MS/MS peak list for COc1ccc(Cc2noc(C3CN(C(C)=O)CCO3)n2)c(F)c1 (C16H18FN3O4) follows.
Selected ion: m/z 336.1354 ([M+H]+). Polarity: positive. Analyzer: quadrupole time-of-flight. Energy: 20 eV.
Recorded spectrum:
MAJOR, >30%: m/z 139.056 [C8H8FO+], 336.136 [C16H19FN3O4+], 294.126 [C14H17FN3O3+]
MODERATE, 5-30%: m/z 86.061 [C4H8NO+], 181.078 [C9H10FN2O+], 251.083 [C12H12FN2O3+], 209.073 [C10H10FN2O2+]
MINOR, <5%: m/z 223.088 [C11H12FN2O2+]
CCS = 169.3
